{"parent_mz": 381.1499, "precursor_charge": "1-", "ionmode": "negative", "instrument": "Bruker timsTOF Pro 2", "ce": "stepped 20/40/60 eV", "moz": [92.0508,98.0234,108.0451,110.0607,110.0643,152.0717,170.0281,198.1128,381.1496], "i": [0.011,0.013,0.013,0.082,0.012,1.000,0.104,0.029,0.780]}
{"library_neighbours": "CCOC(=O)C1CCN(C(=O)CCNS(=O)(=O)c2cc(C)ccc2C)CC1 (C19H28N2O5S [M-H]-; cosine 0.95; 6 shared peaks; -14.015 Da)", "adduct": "[M-H]-", "neutral_mass": "382.1562", "candidate_formulas": "C26H22O3 (+0.7 ppm), C18H26N2O5S (+2.4 ppm), C21H20F2N4O (-8.7 ppm), C22H26N2S2 (+9.0 ppm); 99 CHNOPSFCl formulas within 10 ppm", "formula": "C18H26N2O5S", "precursor_ion": "C18H25N2O5S-", "fragments": "170.0281 C7H8NO2S-, 152.0717 C8H10NO2-, 110.0607 C6H8NO-", "groups": "ester; amide; sulfonamide; benzene ring; piperidine", "smiles": "c1cc(S(=O)(=O)NCCC(=O)N2CCC(C(=O)OCC)CC2)ccc1C"}
